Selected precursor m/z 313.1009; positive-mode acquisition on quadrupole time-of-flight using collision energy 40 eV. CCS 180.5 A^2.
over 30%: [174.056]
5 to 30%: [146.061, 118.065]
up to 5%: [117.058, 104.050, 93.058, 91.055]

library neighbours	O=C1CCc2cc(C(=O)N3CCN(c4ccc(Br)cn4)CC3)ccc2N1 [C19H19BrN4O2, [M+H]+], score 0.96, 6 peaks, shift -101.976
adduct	[M+H]+
neutral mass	312.0932
candidate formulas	C17H16N2O2S (+1.2 ppm), C15H18FO4P (+3.0 ppm), C15H21O3PS (-4.1 ppm), C12H22FO4PS (-7.8 ppm); 57 CHNOPSFCl formulas within 10 ppm
formula	C17H16N2O2S
fragments	174.056 C10H8NO2+; 146.061 C9H8NO+; 118.065 C8H8N+
rdbe	11
smiles	CSc1cccc(NC(=O)c2ccc3c(c2)CCC(=O)N3)c1
